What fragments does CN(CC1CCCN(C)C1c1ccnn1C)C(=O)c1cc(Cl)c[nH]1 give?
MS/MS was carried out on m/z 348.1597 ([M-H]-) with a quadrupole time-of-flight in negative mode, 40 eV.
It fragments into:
98.989 5 C4H2ClN-
99.997 36 C4H3ClN-
126.983 12
134.049 5
157.017 100 C6H6ClN2O-
171.032 6
266.107 47 C13H17ClN3O-
348.160 83 C17H23ClN5O-
